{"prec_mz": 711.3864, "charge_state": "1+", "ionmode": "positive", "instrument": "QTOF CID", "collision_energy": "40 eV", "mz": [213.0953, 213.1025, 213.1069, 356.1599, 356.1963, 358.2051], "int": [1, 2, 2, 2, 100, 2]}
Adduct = [2M+H]+
Formula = C20H25N3O3
Smiles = Cc1cc(C)n(Cc2cccc(C(=O)N3CCOCC34CCOC4)c2)n1
Name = 6-{3-[(3,5-dimethyl-1H-pyrazol-1-yl)methyl]benzoyl}-2,9-dioxa-6-azaspiro[4.5]decane
